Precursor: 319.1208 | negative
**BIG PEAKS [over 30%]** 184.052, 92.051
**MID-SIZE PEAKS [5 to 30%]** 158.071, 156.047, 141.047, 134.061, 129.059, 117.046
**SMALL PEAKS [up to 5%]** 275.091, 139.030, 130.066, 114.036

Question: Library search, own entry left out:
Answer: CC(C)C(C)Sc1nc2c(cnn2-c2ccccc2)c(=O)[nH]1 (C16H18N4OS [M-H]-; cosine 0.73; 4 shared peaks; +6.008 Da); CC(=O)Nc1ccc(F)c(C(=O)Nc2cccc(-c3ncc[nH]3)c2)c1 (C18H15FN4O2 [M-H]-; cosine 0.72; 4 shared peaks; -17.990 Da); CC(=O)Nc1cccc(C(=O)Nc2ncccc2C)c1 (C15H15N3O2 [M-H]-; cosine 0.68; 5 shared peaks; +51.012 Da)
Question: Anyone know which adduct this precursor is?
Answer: [M-H]-
Question: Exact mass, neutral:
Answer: 320.1273
Question: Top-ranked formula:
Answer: C18H16N4O2
Question: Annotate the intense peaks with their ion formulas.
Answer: 184.052 C10H6N3O-, 141.047 C9H5N2-, 92.051 C6H6N-
Question: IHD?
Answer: 13
Question: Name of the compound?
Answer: 4-acetamido-N-[4-(1H-pyrazol-3-yl)phenyl]benzamide
Question: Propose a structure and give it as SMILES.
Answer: CC(=O)Nc1ccc(C(=O)Nc2ccc(-c3cc[nH]n3)cc2)cc1
Question: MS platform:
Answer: Bruker timsTOF Pro 2
Question: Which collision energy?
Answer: 60 eV
Question: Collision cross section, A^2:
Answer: 185.3
